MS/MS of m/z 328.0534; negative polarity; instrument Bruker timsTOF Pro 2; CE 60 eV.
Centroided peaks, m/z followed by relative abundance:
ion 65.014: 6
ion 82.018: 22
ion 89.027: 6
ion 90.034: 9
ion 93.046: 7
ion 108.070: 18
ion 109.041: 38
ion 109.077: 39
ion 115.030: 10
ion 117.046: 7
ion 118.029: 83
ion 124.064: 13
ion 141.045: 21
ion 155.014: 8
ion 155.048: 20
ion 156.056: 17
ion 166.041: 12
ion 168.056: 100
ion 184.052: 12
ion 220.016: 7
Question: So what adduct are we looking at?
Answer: [M-H]-
Question: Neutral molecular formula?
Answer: C13H16ClN3O3S
Question: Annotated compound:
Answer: N-[2-chloro-3-(hydroxymethyl)phenyl]-1-(propan-2-yl)-1H-imidazole-4-sulfonamide
Question: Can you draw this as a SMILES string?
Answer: CC(C)n1cnc(S(=O)(=O)Nc2cccc(CO)c2Cl)c1
